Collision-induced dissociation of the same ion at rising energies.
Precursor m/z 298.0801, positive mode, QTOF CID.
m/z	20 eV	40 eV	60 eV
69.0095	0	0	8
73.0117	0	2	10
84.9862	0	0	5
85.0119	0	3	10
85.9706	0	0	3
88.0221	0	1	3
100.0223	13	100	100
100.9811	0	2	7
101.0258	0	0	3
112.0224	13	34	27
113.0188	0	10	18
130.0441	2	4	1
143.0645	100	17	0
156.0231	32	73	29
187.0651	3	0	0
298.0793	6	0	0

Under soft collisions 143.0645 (C6H11N2S+) leads; under hard collisions 100.0223 (C4H6NS+) leads.
Q: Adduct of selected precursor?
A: [M+H]+
Q: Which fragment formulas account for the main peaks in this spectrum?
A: 156.0231 C5H6N3OS+, 143.0645 C6H11N2S+, 112.0224 C5H6NS+, 100.0223 C4H6NS+
Q: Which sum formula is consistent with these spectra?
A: C11H15N5OS2
Q: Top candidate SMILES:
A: CCc1nnc(NC(=O)N(C)Cc2scnc2C)s1
Q: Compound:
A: 3-(5-ethyl-1,3,4-thiadiazol-2-yl)-1-methyl-1-[(4-methyl-1,3-thiazol-5-yl)methyl]urea
